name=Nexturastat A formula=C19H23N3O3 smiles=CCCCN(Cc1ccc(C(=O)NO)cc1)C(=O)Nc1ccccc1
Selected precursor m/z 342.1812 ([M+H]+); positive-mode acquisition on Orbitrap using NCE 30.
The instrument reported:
above 30% of base peak: 132.044 150.055
5-30%: 118.041 72.080
below 5%: 223.145 86.096 106.065 188.107 342.183 44.049 74.096 193.134
